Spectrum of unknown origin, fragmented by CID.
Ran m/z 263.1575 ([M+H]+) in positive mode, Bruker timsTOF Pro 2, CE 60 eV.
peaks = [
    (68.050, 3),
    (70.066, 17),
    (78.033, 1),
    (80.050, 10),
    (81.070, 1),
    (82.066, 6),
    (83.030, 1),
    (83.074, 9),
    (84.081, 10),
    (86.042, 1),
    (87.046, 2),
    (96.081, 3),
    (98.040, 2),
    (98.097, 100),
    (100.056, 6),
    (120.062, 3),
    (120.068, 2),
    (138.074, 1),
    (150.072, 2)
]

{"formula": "C12H20F2N2O2", "smiles": "CCN(CC(=O)N1CC(F)(F)CC1CO)C1CC1"}
